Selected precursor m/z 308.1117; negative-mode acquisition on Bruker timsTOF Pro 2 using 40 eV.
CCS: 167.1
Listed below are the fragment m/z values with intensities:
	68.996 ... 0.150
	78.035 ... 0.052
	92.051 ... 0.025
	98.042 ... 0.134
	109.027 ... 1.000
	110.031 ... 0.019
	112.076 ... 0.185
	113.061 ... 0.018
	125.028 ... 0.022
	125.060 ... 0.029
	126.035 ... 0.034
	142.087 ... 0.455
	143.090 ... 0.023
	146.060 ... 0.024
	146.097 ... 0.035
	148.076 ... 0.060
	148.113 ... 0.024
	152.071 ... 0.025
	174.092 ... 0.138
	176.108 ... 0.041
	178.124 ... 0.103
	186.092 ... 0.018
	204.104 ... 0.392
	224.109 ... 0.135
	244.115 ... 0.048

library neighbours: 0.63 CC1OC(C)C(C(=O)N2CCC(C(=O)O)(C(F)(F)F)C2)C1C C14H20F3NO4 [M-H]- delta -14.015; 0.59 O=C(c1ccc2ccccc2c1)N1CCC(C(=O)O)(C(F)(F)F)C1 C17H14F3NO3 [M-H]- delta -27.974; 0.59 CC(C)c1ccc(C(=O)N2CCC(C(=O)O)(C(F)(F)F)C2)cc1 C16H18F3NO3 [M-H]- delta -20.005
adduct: [M-H]-
neutral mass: 309.1188
candidate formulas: C13H18F3NO4 (+0.6 ppm), C16H20FNO2S (-2.9 ppm), C9H20N5O5P (-4.0 ppm), C14H19F4NS (+5.0 ppm), C19H16FNO2 (+8.0 ppm); 32 CHNOPSFCl formulas within 10 ppm
formula: C13H18F3NO4
precursor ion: C13H17F3NO4-
fragments: 174.092 C11H12NO-, 142.087 C7H12NO2-, 112.076 C6H10NO-, 109.027 C4H4F3-, 68.996 CF3-
rdbe: 4
groups: carboxylic acid, amide, pyrrolidine, trifluoromethyl
smiles: CC1(C(=O)N2CCC(C(=O)O)(C(F)(F)F)C2)CCCOC1
